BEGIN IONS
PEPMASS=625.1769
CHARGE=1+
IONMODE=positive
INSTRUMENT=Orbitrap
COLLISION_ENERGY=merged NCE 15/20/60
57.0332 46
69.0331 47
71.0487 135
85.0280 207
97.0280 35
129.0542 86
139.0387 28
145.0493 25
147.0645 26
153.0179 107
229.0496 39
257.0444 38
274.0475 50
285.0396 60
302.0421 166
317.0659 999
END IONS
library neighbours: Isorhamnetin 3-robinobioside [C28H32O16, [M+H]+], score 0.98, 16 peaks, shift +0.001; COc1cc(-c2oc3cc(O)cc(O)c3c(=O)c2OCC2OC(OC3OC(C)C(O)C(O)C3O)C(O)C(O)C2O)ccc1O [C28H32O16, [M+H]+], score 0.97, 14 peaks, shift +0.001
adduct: [M+H]+
neutral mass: 624.1690
candidate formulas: C29H36O11S2 (-0.4 ppm), C28H32O16 (+0.9 ppm), C29H33FO12S (+3.1 ppm), C21H32F4N4O11S (-4.5 ppm), C20H35Cl2FN6O11 (-4.6 ppm); 532 CHNOPSFCl formulas within 5 ppm
formula: C28H32O16
diagnostic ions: 153.0179 = flavonoid A-ring RDA ion (1,3A+)
class: Flavonoid glycosides
np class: Shikimates and Phenylpropanoids > Flavonoids > Flavonols
smiles: COc1cc(-c2oc3cc(O)cc(O)c3c(=O)c2OC2OC(CO)C(O)C(O)C2OC2OC(C)C(O)C(O)C2O)ccc1O
name: Isorhamnetin 3-neohesperidoside
reported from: Calendula officinalis, Zea mays
